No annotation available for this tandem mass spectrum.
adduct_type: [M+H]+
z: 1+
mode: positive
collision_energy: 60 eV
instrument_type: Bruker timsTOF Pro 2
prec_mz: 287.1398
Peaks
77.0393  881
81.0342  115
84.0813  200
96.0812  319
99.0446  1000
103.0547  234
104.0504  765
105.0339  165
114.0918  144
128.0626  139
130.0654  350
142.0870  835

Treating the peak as [M+H]+ leaves a neutral of 287.1398 - 1.0073 = 286.1325 Da.
31 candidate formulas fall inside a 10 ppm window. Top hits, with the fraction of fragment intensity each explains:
C16H18N2O3 +2.7 ppm, 100%
C10H19N6O2P +6.3 ppm, 100%
C9H15FN8O2 +8.1 ppm, 100%
Coverage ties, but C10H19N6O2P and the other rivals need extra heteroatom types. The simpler C16H18N2O3 is right (+2.7 ppm; RDBE 9).
Main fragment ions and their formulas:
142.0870 C7H12NO2+, loss of C9H7NO
130.0654 C9H8N+, loss of C7H11NO3
104.0504 C7H6N+, loss of C9H13NO3
99.0446 C5H7O2+, loss of C11H12N2O
77.0393 C6H5+, loss of C10H14N2O3; phenyl
Explained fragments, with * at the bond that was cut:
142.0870 *CN1CCCC(C(=O)O)C1
77.0393 *c1ccccc1
The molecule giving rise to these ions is N1(Cc2cc(-c3ccccc3)no2)CCCC(C(=O)O)C1 (C16H18N2O3).
